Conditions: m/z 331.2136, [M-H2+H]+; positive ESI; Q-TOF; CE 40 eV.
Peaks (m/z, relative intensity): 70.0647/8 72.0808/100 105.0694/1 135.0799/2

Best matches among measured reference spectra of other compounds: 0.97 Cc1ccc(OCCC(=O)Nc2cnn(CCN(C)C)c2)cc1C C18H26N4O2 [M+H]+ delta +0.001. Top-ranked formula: C18H28N4O2. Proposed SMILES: C1(C)(N2CCOCC2)CCN(C(=O)c2cnccc2N(C)C)CC1. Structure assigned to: N,N-dimethyl-3-[4-methyl-4-(morpholin-4-yl)piperidine-1-carbonyl]pyridin-4-amine.
